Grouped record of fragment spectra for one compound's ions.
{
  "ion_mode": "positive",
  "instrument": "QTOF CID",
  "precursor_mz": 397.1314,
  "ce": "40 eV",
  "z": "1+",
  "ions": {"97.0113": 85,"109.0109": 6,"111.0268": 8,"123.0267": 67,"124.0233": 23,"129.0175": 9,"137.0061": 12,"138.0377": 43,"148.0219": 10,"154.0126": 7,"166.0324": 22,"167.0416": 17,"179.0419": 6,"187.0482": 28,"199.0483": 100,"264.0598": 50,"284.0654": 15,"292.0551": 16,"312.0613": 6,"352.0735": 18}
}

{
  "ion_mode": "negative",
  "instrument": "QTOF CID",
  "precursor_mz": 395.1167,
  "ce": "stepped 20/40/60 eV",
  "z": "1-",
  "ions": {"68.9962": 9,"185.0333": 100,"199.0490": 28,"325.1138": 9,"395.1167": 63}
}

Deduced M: 396.1241 from 397.1314 as [M+H]+; 396.1240 from 395.1167 as [M-H]-.
Proposed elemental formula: C18H19F3N4OS
Q: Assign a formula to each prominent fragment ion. from the [M+H]+ precursor, 199.0483 C9H6F3N2+, 187.0482 C8H6F3N2+, 166.0324 C8H8NOS+, 138.0377 C7H8NS+, 123.0267 C7H7S+
Assigned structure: CN(C)C(CNC(=O)Cn1c(C(F)(F)F)nc2ccccc21)c1cccs1
